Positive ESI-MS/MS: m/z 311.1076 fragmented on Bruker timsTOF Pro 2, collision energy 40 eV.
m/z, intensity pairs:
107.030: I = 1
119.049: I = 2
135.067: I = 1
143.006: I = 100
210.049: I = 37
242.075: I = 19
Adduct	[M+H]+
Formula	C14H16ClFN4O
Fragments	242.075 C12H14ClFNO+, 210.049 C11H10ClFN+, 143.006 C7H5ClF+
Rdbe	8
Smiles	c1(CN2CC(OC)CC2c2ncn[nH]2)cc(F)ccc1Cl
